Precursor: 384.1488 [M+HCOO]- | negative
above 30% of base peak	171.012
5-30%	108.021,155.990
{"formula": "C17H25NO4S", "smiles": "CS(=O)(=O)c1ccc(OCCCC(=O)NC2CCCCC2)cc1", "instrument": "Bruker timsTOF Pro 2", "collision_energy": "40 eV", "ccs": "196.2"}
